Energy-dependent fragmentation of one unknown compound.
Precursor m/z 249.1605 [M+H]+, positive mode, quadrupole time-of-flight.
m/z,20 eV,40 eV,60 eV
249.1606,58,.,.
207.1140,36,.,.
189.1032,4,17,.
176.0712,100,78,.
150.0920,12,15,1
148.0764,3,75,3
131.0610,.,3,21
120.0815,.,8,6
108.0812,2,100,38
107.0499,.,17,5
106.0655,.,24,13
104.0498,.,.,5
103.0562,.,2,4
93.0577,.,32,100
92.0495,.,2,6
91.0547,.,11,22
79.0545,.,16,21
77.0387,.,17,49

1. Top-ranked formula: C14H20N2O2
2. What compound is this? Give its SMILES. c1cc(C)c(NC(C)=O)cc1C(=O)N(C)C(C)C
